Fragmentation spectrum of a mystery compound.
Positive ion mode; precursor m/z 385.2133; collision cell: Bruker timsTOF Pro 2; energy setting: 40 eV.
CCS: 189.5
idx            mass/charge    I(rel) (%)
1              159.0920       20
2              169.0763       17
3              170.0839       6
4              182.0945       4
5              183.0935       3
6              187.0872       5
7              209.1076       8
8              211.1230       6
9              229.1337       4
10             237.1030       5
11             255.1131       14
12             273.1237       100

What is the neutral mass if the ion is [M+H]+? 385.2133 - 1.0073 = 384.2060 Da.
63 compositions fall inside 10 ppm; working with C22H28N2O4 (+2.9 ppm; RDBE 10).
So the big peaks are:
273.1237 C15H17N2O3+, loss of C7H12O
255.1131 C15H15N2O2+, loss of C7H14O2
237.1030 C15H13N2O+, loss of C7H16O3
211.1230 C14H15N2+, loss of C8H14O4
209.1076 C14H13N2+, loss of C8H16O4
187.0872 C11H11N2O+, loss of C11H18O3
170.0839 C11H10N2+, loss of C11H19O4
169.0763 C11H9N2+, loss of C11H20O4
159.0920 C10H11N2+, loss of C12H18O4
Interpreted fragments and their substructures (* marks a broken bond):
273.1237 *OC(=O)C1CCOC1c1ccnn1-c1ccccc1C
255.1131 *C(=O)C1CCOC1c1ccnn1-c1ccccc1C
187.0872 *OC(*)c1ccnn1-c1ccccc1C
170.0839 *C(*)c1ccnn1-c1ccccc1C
The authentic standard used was rac-1-(oxolan-3-yl)propan-2-yl (2R,3R)-2-[1-(2-methylphenyl)-1H-pyrazol-5-yl]oxolane-3-carboxylate, C22H28N2O4, SMILES C1(c2ccnn2-c2ccccc2C)OCCC1C(=O)OC(C)CC1CCOC1.
Alternative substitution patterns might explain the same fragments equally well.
